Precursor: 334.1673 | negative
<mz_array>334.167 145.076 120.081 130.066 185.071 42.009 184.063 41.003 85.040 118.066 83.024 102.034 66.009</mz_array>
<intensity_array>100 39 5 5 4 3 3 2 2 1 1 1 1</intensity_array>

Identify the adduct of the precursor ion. [M-H]-. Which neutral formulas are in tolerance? C19H21N5O (-0.1 ppm), C13H26ClF4N3 (-1.7 ppm), C11H25N7O3S (+1.8 ppm); 13 CHNOPSFCl formulas within 5 ppm. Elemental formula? C19H21N5O. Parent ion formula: C19H20N5O-. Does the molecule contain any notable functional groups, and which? amide, aniline nitrogen, benzene ring. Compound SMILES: Cc1ccc(Nc2n[nH]nc2C(=O)N(C)Cc2ccccc2)cc1C. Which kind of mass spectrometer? Orbitrap ID-X. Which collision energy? merged NCE 20/45/60.
